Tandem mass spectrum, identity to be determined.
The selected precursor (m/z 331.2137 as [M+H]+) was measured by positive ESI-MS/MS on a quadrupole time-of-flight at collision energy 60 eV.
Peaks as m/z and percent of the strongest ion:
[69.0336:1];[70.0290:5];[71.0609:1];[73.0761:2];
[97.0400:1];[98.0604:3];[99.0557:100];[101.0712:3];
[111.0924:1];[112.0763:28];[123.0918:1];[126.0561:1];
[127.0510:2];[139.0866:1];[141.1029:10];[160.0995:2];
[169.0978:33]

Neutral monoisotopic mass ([M+H]+): 331.2137 - 1.0073 = 330.2064 Da
Formula: C18H26N4O2, +2.6 ppm, RDBE 8 (one of 20 candidates at 10 ppm).
Product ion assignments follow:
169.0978 C8H13N2O2+, loss of C10H14N2
141.1029 C7H13N2O+, loss of C11H14N2O
112.0763 C6H10NO+, loss of C12H17N3O
99.0557 C4H7N2O+, loss of C14H20N2O
70.0290 C3H4NO+, loss of C15H23N3O
Rough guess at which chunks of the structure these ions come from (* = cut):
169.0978 *CCCC(=O)N1CCNC(=O)C1
99.0557 *N1CCNC(=O)C1
Spectrum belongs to 4-[4-(4-phenylpiperazin-1-yl)butanoyl]piperazin-2-one (C18H26N4O2); structure given as O=C1CN(C(=O)CCCN2CCN(c3ccccc3)CC2)CCN1.
